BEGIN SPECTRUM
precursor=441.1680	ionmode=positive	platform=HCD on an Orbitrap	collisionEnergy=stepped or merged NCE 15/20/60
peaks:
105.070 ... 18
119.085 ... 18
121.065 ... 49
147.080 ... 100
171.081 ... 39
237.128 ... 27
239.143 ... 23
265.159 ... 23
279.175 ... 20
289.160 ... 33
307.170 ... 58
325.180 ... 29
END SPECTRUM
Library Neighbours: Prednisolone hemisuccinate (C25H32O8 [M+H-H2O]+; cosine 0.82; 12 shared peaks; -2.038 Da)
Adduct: [M+H]+
Candidate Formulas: C29H25FOS (-0.7 ppm), C13H31ClFN4O7P (+1.0 ppm), C21H29O8P (+1.6 ppm), C14H18F6N10 (-2.9 ppm), C15H26ClFN6O6 (+4.7 ppm); 118 CHNOPSFCl formulas within 5 ppm
Formula: C21H29O8P
Fragments: 307.170 C21H23O2+, 289.160 C21H21O+, 171.081 C12H11O+, 147.080 C10H11O+, 121.065 C8H9O+
Rdbe: 8
Class: Lipids and lipid-like molecules > Steroids and steroid derivatives > Pregnane steroids
Groups: ketone; alcohol; phosphate; steroid-type tetracycle
Smiles: CC12C=CC(=O)C=C1CCC1C2C(O)CC2(C)C1CCC2(O)C(=O)COP(=O)(O)O
Name: Prednisolone phosphate
